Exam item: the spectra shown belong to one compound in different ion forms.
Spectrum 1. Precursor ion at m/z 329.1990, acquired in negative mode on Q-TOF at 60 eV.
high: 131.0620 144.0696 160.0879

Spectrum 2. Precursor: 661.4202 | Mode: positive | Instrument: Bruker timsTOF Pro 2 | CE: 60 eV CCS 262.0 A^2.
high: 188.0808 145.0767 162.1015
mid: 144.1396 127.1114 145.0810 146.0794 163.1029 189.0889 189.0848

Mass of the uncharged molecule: 330.2063 from 329.1990 as [M-H]-; 330.2065 from 661.4202 as [2M+H]+.
1. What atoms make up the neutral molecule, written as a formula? C18H26N4O2
2. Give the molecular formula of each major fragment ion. from the [M-H]- precursor, 160.0879 C9H10N3-, 144.0696 C9H8N2-, 131.0620 C8H7N2-
3. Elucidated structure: Cc1cccc2[nH]c(CNC(=O)NCCCC3CCCCO3)nc12
